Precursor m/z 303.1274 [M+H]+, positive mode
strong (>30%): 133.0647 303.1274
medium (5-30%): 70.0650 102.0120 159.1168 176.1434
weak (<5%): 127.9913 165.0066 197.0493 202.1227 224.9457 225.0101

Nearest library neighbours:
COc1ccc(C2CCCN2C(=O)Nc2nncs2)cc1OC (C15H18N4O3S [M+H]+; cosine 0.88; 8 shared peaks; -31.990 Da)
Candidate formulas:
C15H18N4OS (0.0 ppm), C7H20ClFN8S (-1.0 ppm), C11H21ClF2N2O3 (-2.5 ppm), C13H25Cl2FO2 (-4.8 ppm); 19 CHNOPSFCl formulas within 5 ppm
Molecular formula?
C15H18N4OS
Assign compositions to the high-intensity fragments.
202.1227 C13H16NO+, 176.1434 C12H18N+, 159.1168 C12H15+, 127.9913 C3H2N3OS+, 102.0120 C2H4N3S+, 70.0650 C4H8N+
SMILES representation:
C1CCN(C(=O)Nc2cnns2)C1c1cc(C)ccc1C
Instrument:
Orbitrap ID-X
Energy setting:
NCE 20
